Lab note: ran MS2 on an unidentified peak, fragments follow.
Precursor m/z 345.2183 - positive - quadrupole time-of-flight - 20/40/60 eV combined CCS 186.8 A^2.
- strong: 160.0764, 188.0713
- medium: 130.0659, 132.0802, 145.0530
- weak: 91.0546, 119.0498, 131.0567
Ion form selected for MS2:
[M+H]+
Formula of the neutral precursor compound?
C20H28N2O3
Proposed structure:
CC(C)C1OCCCC1CNC(=O)CN1CCc2ccccc2C1=O
Molecule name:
2-(1-oxo-1,2,3,4-tetrahydroisoquinolin-2-yl)-N-{[2-(propan-2-yl)oxan-3-yl]methyl}acetamide
